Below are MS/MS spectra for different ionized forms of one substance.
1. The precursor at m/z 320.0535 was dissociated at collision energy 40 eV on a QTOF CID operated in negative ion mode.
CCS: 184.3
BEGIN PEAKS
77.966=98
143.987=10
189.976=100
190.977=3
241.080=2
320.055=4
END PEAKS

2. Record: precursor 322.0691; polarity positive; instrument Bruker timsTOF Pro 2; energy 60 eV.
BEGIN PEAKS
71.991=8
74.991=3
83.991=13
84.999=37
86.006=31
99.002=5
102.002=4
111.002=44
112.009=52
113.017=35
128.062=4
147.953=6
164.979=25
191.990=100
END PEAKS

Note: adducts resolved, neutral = 321.0608 from 320.0535 as [M-H]-, 321.0618 from 322.0691 as [M+H]+.
1. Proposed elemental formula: C14H15N3O2S2
2. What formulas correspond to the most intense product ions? from the [M-H]- precursor, 189.976 C4H4N3O2S2-; 77.966 NO2S-
3. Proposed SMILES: NS(=O)(=O)c1cnc(N2CC=C(c3ccccc3)CC2)s1
